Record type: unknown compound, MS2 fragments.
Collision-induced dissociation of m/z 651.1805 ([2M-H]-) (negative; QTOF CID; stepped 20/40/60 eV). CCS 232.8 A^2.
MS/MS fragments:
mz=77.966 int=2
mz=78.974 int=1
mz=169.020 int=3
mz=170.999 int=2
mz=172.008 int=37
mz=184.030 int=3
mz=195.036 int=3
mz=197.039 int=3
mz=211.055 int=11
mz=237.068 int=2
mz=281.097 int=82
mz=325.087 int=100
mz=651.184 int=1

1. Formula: C14H18N2O5S
2. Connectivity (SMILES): NS(=O)(=O)c1ccc(N2CCOC(C3CC3)C2)c(C(=O)O)c1
